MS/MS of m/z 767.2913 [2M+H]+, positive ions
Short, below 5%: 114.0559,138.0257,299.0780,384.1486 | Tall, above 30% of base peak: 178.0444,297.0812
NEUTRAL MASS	383.1416
FORMULA	C19H21N5O2S
SMILES	Cn1cc(-c2csc(CNc3ccc(C(=O)N4CCOCC4)cc3)n2)cn1
INSTRUMENT	Bruker timsTOF Pro 2
COLLISION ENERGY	60 eV
CCS	264.8
